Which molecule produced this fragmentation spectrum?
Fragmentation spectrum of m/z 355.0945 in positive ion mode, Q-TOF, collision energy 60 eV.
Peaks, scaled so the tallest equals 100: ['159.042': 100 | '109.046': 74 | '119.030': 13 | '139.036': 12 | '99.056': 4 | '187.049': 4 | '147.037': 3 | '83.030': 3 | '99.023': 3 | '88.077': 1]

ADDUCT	[M+H]+
FORMULA	C13H17F3N2O4S
RDBE	5
GROUPS	amide; methoxy; sulfonamide; benzene ring; trifluoromethyl
SMILES	COCCN(CC(N)=O)S(=O)(=O)c1ccc(C)c(C(F)(F)F)c1
